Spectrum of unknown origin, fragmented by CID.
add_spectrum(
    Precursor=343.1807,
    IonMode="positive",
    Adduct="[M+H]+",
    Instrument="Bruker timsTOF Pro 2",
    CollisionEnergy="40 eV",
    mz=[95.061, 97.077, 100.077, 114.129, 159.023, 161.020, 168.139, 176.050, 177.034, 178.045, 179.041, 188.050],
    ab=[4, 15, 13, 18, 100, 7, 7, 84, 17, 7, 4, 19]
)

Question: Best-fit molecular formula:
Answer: C15H26N4O3S
Question: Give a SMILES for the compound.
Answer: CCN(C(=O)CCNS(=O)(=O)c1cn(C)c(C)n1)C1CCCC1
Question: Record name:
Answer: N-cyclopentyl-3-(1,2-dimethyl-1H-imidazole-4-sulfonamido)-N-ethylpropanamide
